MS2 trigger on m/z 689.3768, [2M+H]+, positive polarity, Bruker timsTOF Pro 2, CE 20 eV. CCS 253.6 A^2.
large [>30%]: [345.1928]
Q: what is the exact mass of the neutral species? 344.1848
Formula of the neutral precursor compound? C18H24N4O3
Fragment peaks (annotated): 345.1928 C18H25N4O3+
Determine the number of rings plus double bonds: 9
